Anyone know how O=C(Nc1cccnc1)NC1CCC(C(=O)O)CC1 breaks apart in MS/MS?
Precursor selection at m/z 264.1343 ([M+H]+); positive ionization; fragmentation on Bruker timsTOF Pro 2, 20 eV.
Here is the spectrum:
ABUNDANT, above 30% of base peak: [264.135 [C13H18N3O3+] / 121.040 [C6H5N2O+]]
LESS ABUNDANT, 5-30%: [144.102 [C7H14NO2+] / 127.076 [C7H11O2+] / 95.060 [C5H7N2+]]
CCS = 171.1
